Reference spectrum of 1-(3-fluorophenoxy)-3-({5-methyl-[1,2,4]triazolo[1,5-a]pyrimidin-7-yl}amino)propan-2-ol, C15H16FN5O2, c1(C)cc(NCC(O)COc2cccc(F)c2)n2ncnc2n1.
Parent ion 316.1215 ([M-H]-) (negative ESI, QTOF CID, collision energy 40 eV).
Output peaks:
91.0182 : 6 = C6H3O-
111.0248 : 100 = C6H4FO-
147.0655 : 6
174.0777 : 61 = C8H8N5-
